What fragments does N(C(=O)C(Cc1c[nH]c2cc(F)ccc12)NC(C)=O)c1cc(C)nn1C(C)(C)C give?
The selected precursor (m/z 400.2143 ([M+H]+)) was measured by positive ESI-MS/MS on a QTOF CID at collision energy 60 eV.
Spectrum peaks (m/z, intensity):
>30%: 98.072 150.072 177.083
5-30%: 81.046 122.072 133.045 135.048 148.056 160.056 179.093 187.067 188.051
<5%: 136.055 157.076 176.075 201.083
